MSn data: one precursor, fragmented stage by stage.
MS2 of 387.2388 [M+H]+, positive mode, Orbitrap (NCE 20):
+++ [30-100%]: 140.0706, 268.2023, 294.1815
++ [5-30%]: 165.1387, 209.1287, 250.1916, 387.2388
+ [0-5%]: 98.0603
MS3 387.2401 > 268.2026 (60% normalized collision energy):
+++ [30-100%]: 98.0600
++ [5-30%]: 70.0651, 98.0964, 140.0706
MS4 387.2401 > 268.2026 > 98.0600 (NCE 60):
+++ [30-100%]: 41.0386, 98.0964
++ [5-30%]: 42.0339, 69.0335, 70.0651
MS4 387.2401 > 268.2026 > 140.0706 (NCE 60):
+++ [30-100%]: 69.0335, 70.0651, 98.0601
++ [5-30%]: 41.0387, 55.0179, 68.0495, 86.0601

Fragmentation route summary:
C21H31N4O3+ -(C7H5NO)-> C14H26N3O2+ -(C9H18N2O)-> C5H8NO+
C21H31N4O3+ -(C7H5NO)-> C14H26N3O2+ -(C7H16N2)-> C7H10NO2+
Formula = C21H30N4O3
Smiles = CN(CC1CCN(C(=O)Nc2ccccc2)CC1)C(=O)CCN1CCCC1=O
